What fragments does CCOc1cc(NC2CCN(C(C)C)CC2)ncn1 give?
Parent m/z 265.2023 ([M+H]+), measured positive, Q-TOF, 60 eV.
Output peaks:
# +++ (over 30%)
84.0810,150.0657
# ++ (5 to 30%)
82.0655,126.1277,67.0542,80.0495,68.0139,69.0569
CCS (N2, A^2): 163.0
